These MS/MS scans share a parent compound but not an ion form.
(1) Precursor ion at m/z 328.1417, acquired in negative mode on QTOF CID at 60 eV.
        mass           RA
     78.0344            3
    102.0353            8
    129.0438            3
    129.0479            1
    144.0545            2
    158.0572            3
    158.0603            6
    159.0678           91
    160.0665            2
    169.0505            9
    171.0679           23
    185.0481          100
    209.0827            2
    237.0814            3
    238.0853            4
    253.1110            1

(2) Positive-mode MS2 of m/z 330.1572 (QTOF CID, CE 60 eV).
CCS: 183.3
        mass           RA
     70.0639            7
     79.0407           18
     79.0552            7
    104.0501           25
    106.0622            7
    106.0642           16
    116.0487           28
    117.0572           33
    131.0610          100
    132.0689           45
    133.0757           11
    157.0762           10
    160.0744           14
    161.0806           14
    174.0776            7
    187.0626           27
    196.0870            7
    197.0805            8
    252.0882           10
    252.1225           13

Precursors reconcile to 329.1490 from 328.1417 as [M-H]-, 329.1499 from 330.1572 as [M+H]+.
1. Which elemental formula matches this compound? C16H19N5O3
2. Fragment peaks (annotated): from the [M+H]+ precursor, 252.0882 C13H10N5O+, 187.0626 C9H7N4O+, 79.0552 C6H7+, 70.0639 C4H8N+
3. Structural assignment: COC(=O)N1CCCC(C(=O)Nc2cc(-c3ccncc3)n[nH]2)C1
